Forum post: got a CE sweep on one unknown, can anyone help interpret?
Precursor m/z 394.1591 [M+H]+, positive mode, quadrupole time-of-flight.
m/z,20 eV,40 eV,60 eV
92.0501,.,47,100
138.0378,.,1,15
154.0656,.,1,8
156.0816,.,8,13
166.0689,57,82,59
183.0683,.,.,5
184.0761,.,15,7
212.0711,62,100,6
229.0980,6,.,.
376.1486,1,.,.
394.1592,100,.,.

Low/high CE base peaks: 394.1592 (C22H24N3O2S+) / 92.0501 (C6H6N+).
1. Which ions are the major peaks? 212.0711 C13H10NO2+, 184.0761 C12H10NO+, 166.0689 C9H12NS+, 156.0816 C11H10N+, 138.0378 C7H8NS+, 92.0501 C6H6N+
2. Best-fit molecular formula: C22H23N3O2S
3. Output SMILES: O=C(NCCc1nc2c(s1)CCCC2)c1ccc(OCc2ccccn2)cc1
